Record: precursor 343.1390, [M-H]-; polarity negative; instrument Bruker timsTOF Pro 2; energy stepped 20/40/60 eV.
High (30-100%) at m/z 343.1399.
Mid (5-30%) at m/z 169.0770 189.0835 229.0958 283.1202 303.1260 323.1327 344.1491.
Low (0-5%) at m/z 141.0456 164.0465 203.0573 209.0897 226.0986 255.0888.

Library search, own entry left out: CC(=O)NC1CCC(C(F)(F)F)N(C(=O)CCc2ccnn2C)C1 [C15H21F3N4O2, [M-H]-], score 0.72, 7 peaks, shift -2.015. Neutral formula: C15H19F3N4O2. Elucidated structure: Cn1c(NC2CCCCC2CC(F)(F)F)c(C#N)c(=O)n(C)c1=O.
